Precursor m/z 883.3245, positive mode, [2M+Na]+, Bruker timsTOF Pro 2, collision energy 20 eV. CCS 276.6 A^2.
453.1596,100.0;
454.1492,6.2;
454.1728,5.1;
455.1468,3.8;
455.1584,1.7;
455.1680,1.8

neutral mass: 430.1675
formula: C21H26N4O4S
